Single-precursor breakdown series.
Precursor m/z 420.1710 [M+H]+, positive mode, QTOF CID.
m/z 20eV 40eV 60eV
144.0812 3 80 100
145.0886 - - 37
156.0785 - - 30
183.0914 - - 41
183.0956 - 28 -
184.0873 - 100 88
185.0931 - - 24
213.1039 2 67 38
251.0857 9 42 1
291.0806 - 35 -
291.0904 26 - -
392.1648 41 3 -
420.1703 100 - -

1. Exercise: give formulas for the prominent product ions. 291.0904 C13H15N4O2S+; 184.0873 C11H10N3+; 183.0914 C12H11N2+
2. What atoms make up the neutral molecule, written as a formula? C19H25N5O4S
3. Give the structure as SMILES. Cc1c(C(=O)N2CCOCC2C)nnn1-c1cccc2c1CCN(S(C)(=O)=O)C2
